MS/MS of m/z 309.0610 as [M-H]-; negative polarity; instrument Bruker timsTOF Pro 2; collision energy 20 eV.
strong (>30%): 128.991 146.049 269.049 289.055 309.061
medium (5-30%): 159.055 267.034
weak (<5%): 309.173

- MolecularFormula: C15H13ClF2N2O
- What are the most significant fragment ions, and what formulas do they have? 289.055 C15H11ClFN2O-; 269.049 C15H10ClN2O-; 159.055 C9H7N2O-; 146.049 C8H6N2O-; 128.991 C6H3ClF-
- Observed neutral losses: FH (hydrogen fluoride) to 289.055
- Substructures: amide; aniline nitrogen; benzene ring; aryl fluoride; aryl chloride
- SMILES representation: CC(=O)Nc1cc(NCc2ccc(Cl)cc2F)ccc1F
- Common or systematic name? N-(5-{[(4-chloro-2-fluorophenyl)methyl]amino}-2-fluorophenyl)acetamide
